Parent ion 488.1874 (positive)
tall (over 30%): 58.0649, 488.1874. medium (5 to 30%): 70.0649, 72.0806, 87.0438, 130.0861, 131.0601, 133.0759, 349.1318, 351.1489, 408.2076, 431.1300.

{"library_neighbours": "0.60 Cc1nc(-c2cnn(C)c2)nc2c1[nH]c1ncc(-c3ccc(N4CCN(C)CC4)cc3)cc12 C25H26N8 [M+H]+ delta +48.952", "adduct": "[M+H]+", "formula": "C25H25N7O2S", "smiles": "CN1CCN(c2ccc3nc(-c4ccc5nc(-c6ccc(S(N)(=O)=O)cc6)[nH]c5c4)[nH]c3c2)CC1", "instrument": "Orbitrap ID-X", "collision_energy": "NCE 20/60 merged"}
